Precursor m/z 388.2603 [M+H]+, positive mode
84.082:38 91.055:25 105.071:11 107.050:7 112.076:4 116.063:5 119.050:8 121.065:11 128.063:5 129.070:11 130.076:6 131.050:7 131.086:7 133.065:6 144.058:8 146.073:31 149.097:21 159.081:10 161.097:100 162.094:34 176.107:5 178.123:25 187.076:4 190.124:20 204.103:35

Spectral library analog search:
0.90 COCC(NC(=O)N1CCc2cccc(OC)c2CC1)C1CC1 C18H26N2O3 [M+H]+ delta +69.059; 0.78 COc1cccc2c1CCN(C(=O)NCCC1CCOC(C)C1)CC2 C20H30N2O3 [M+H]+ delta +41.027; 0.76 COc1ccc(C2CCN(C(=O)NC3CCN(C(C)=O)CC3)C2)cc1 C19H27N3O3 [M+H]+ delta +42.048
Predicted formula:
C22H33N3O3
RDB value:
8
Can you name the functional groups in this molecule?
amide; methoxy; urea; benzene ring; piperidine
Give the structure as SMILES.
COc1cccc2c1CCN(C(=O)C1CCCN(C(=O)NCC(C)C)C1)CC2
Which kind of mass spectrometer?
Bruker timsTOF Pro 2
CE:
60 eV
Collision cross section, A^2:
194.6
